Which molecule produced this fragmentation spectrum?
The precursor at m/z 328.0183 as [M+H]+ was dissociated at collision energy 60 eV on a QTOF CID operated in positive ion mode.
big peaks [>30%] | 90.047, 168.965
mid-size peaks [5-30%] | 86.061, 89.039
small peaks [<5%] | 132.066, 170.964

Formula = C13H14BrNO4
Smiles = O=C(O)C1COCCN1C(=O)Cc1ccccc1Br
